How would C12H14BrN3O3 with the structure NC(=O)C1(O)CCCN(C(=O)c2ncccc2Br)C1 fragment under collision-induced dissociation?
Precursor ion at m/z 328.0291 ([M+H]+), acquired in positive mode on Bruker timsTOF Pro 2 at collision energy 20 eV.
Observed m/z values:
127.087/20 [C6H11N2O+]
155.945/3 [C5H3BrN+]
183.940/14 [C6H3BrNO+]
267.013/5 [C11H12BrN2O+]
283.008/83 [C11H12BrN2O2+]
310.019/7 [C12H13BrN3O2+]
328.030/100 [C12H15BrN3O3+]
CCS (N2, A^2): 158.8
